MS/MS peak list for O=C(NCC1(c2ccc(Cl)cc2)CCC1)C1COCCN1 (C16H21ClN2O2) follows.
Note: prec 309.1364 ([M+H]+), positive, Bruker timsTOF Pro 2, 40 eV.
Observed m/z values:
strong (>30%): 86.0609 125.0158
medium (5-30%): 179.0627
Ion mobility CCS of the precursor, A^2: 167.5
